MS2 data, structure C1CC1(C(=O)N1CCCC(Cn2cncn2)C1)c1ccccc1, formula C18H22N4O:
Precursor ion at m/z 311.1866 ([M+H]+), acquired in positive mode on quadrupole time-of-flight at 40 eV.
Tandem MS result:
Mass: 91.055 115.055 117.071
RA: 8 24 100
